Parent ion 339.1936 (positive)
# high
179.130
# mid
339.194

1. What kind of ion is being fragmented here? [M+H]+
2. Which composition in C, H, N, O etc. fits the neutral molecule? C18H22N6O
3. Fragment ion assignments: 179.130 C9H15N4+
4. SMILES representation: Cc1cccc(-c2noc(CN3CCCC(Cn4cncn4)C3)n2)c1
5. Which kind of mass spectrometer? Bruker timsTOF Pro 2
6. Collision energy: 20 eV
7. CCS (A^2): 184.0
